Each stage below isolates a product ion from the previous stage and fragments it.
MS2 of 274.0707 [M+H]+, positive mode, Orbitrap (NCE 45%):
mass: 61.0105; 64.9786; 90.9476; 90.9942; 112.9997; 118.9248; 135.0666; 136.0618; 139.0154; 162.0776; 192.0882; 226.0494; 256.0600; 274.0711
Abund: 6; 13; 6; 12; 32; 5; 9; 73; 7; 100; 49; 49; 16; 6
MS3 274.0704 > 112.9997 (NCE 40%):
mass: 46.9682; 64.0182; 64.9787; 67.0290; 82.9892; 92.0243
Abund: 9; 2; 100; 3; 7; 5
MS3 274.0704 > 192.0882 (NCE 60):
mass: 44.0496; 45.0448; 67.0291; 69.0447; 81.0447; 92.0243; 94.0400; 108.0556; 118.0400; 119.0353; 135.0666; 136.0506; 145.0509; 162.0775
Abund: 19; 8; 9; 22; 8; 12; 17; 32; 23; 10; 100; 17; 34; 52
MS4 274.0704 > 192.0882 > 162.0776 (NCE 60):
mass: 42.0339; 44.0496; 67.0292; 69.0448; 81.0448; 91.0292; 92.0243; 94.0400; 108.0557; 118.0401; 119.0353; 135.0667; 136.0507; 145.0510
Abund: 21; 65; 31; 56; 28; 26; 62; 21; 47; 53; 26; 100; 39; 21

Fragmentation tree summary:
C8H13N5O4P+ -(C7H7N5)-> CH6O4P+
C8H13N5O4P+ -(H3O3P)-> C8H10N5O+ -(CH2O)-> C7H8N5+
Q: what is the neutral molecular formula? C8H12N5O4P
Chemical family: Purines and purine derivatives
Structure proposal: Nc1ncnc2c1ncn2CCOCP(=O)(O)O
Name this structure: Adefovir
